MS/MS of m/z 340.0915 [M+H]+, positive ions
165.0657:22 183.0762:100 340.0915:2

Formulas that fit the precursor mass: C12H19ClF5NS (-1.4 ppm), C15H15F2N3O2S (-3.2 ppm), C12H17Cl2F2N5 (+3.9 ppm); 41 CHNOPSFCl formulas within 5 ppm. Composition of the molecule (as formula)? C15H15F2N3O2S. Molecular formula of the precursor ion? C15H16F2N3O2S+. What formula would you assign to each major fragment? 165.0657 C8H9N2O2+. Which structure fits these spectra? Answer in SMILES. O=C(Nc1ccc(SC(F)F)cc1)c1cc2n(n1)CCCC2O. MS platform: Orbitrap ID-X. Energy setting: NCE 20.
